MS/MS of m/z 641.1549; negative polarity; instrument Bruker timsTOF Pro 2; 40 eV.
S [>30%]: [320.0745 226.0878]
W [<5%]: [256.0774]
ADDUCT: [2M-H]-
FORMULA: C16H13F2NO4
FRAGMENTS: 320.0745 C16H12F2NO4-, 226.0878 C14H12NO2-
SMILES: O=C(O)c1cccc(CNC(=O)c2cccc(OC(F)F)c2)c1
